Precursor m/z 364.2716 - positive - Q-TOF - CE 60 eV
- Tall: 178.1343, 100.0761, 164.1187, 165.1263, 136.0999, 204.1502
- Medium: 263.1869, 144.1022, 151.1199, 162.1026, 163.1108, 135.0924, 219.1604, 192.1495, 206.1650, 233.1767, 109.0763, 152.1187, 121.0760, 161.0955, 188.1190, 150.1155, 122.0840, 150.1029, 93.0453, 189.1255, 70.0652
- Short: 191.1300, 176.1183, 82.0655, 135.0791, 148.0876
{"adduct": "[M+H]+", "formula": "C19H33N5O2", "smiles": "C1CN(c2cc(C)nc(C(C)C)n2)CCN1CC(O)CN1CCOCC1"}
